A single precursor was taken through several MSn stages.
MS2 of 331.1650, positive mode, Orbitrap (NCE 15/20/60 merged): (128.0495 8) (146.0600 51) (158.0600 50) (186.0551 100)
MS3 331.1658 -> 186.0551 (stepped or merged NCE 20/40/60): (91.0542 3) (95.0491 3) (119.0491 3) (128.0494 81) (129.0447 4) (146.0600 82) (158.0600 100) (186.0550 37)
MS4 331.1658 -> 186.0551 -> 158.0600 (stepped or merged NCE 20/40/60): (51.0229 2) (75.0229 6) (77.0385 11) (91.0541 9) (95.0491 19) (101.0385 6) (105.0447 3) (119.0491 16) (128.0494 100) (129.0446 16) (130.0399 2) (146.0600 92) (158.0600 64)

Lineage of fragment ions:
C18H23N2O4+ -(C7H15NO2)-> C11H8NO2+ -(CO)-> C10H8NO+
Ionized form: [M+H]+
Predicted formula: C18H22N2O4
Propose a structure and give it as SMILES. CCC(CC)(NC(=O)Cn1ccc2ccccc2c1=O)C(=O)OC
